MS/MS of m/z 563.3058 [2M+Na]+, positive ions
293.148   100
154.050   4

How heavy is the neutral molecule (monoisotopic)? 270.1580
Suggest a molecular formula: C13H22N2O4
Structure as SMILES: CC(=O)N(C)CC(=O)N1CCCCC1CCC(=O)O
Instrument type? Bruker timsTOF Pro 2
CE: stepped 20/40/60 eV
Collision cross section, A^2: 216.0
